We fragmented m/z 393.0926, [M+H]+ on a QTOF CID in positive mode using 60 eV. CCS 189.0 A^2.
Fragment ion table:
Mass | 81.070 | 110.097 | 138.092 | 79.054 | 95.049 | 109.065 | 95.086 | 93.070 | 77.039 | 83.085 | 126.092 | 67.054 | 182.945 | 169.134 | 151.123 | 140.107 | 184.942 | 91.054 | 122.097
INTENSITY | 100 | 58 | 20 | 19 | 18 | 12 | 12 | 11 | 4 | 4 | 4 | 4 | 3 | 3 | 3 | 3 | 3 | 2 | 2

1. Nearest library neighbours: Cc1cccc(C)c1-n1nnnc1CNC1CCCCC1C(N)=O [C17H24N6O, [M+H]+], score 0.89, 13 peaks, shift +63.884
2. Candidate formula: C17H21BrN4O2
3. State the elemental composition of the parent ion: C17H22BrN4O2+
4. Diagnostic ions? 77.039 = phenyl
5. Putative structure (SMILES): CNC(=O)C1CCCCC1NCc1nnc(-c2ccccc2Br)o1
